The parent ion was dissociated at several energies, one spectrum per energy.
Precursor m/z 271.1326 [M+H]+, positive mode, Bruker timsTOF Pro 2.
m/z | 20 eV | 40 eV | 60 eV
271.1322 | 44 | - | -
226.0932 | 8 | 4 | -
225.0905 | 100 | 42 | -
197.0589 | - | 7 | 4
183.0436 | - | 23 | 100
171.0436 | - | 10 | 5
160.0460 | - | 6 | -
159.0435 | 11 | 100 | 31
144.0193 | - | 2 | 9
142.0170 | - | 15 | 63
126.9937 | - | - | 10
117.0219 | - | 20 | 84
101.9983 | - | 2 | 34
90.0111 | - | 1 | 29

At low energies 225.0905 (C10H14ClN4+) dominates the spectrum; 183.0436 (C7H8ClN4+) does so at high energies.
Formula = C12H19ClN4O
Smiles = CCOC1CCCC1Nc1ncc(Cl)c(NC)n1
